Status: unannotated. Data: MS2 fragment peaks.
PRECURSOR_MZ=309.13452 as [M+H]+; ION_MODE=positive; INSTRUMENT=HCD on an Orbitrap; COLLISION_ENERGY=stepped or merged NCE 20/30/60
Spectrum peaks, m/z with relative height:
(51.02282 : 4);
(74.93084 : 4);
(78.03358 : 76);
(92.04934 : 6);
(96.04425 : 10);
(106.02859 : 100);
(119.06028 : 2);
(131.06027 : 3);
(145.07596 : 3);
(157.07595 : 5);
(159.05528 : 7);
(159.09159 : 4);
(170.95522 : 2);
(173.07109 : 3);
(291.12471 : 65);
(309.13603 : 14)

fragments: 291.12471 C17H15N4O+, 173.07109 C10H9N2O+, 159.09159 C10H11N2+, 157.07595 C10H9N2+, 106.02859 C6H4NO+, 96.04425 C5H6NO+, 78.03358 C5H4N+
formula: C17H16N4O2
smiles: Cc1c(NC(=O)c2cccnc2)c(=O)n(-c2ccccc2)n1C
name: nifenazone
